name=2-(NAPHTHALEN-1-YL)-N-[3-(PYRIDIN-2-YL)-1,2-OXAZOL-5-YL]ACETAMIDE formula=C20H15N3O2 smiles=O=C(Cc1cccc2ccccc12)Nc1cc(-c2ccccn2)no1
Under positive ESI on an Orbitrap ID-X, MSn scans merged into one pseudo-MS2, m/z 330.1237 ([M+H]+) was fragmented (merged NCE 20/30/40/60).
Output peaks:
51.0229 26
65.0385 2
78.0337 45
79.0415 2
89.0384 3
90.0337 6
91.0542 3
96.0442 100
107.0602 3
115.0541 29
117.0446 5
119.0602 14
120.0555 5
121.0395 33
141.0698 41
145.0394 33
162.0660 61
163.0500 3
186.0911 2
330.1241 71
